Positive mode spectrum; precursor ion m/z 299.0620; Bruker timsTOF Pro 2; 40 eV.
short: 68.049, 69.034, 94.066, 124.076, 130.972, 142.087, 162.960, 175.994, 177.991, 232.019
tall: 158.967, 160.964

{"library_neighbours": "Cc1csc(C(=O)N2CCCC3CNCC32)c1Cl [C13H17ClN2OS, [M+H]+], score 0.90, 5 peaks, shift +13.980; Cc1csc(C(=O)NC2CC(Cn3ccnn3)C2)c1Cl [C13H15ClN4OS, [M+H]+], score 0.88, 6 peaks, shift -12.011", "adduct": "[M+H]+", "formula": "C13H15ClN2O2S", "fragments": "158.967 C6H4ClOS+; 124.076 C7H10NO+; 69.034 C4H5O+", "smiles": "Cc1csc(C(=O)N2CC(NC(=O)C3CC3)C2)c1Cl"}
